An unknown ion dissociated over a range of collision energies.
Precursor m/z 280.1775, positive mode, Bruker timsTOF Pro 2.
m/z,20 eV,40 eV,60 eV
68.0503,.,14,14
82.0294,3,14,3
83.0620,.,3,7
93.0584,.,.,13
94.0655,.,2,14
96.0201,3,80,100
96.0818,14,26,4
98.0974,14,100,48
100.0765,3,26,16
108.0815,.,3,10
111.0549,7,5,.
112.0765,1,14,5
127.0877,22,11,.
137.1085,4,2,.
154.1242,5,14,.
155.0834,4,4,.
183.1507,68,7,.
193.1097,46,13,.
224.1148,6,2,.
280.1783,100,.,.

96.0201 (C3H2N3O+) becomes the base peak at high energy, while 280.1783 (C13H22N5O2+) holds that role at low energy.
{"adduct": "[M+H]+", "formula": "C13H21N5O2", "smiles": "CCC1CN(C(=O)c2c[nH]nn2)CC1N1CCOCC1"}
